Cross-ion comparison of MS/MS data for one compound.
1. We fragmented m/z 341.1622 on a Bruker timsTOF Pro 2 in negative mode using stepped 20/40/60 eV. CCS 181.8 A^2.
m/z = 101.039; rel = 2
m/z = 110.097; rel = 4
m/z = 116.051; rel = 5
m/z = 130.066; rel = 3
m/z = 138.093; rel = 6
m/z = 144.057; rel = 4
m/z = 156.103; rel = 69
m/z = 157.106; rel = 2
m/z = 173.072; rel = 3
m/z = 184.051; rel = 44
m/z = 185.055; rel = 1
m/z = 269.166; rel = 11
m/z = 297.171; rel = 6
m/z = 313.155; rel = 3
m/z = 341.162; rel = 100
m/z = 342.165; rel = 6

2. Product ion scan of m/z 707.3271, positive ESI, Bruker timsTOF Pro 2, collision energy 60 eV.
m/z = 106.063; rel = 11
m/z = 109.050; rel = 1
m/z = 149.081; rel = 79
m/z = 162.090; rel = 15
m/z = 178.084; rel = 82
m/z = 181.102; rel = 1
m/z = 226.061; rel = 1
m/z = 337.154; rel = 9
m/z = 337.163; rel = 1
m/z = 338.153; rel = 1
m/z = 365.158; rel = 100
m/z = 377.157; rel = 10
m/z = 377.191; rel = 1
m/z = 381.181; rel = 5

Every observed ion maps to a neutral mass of 342.1695 from 341.1622 as [M-H]-; 342.1689 from 707.3271 as [2M+Na]+.
Question: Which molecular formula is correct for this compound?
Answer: C18H22N4O3
Question: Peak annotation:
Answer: from the [2M+Na]+ precursor, 365.158 C18H22N4NaO3+, 178.084 C8H13NNaO2+, 162.090 C8H13NNaO+, 106.063 C5H9NNa+
Question: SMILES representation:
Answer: O=C(O)CCC1CCCCN1C(=O)Cn1cc(-c2ccccc2)nn1
